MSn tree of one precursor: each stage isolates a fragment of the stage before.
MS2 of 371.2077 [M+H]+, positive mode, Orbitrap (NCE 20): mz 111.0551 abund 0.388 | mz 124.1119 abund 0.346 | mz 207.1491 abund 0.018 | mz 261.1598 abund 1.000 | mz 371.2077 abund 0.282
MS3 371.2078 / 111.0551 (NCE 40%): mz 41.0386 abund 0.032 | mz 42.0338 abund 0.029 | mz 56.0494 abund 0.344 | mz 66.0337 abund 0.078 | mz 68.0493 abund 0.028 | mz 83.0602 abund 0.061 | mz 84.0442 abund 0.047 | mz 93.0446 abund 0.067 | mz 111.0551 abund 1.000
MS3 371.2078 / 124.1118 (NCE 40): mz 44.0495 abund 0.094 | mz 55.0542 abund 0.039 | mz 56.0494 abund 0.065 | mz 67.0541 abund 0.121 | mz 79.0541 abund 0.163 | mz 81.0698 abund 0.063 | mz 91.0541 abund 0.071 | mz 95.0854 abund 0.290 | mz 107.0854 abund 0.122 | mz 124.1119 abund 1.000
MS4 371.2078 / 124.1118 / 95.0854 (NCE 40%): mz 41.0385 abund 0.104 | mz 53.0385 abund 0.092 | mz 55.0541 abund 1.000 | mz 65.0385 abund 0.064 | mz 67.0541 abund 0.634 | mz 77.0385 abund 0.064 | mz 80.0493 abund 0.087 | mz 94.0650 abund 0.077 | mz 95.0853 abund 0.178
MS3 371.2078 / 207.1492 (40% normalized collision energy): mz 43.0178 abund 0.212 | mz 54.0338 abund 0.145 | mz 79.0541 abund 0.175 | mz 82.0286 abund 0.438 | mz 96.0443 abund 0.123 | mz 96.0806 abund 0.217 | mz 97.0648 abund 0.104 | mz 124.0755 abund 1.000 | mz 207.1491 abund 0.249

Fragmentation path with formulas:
C20H27N4O3+, minus C15H20N2O2 gives C5H7N2O+
C20H27N4O3+, minus C12H13N3O3 gives C8H14N+, minus CH3N gives C7H11+
C20H27N4O3+, minus C8H8N2O2 gives C12H19N2O+
{"formula": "C20H26N4O3", "smiles": "Cc1cnc(OCC23CCCC2CN(C(=O)Cc2c(C)noc2C)C3)nc1"}
